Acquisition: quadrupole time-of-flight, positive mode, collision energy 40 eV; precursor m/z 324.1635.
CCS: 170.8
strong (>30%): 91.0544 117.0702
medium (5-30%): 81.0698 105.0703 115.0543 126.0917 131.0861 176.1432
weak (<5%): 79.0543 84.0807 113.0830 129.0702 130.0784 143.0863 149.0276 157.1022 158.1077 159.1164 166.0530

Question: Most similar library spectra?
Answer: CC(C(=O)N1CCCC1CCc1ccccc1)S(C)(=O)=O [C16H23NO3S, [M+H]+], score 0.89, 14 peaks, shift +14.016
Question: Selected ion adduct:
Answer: [M+H]+
Question: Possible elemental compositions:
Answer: C10H25N7OS2 (+0.1 ppm), C17H25NO3S (+2.2 ppm), C10H19F6N5 (+5.4 ppm); 27 CHNOPSFCl formulas within 10 ppm
Question: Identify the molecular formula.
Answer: C17H25NO3S
Question: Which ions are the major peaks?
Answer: 131.0861 C10H11+, 117.0702 C9H9+, 115.0543 C9H7+, 91.0544 C7H7+, 81.0698 C6H9+
Question: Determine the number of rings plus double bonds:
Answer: 6
Question: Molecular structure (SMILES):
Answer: CCCS(=O)(=O)CC(=O)N1CCCCC1Cc1ccccc1
